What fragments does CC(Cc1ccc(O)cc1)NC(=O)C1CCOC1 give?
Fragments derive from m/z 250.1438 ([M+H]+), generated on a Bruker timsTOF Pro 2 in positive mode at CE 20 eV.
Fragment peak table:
| m/z | rel. int. |
|---|---|
| 135.081 | 999 |
| 107.050 | 370 |
| 250.145 | 122 |
| 152.108 | 85 |
| 99.045 | 37 |
CCS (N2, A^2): 156.2
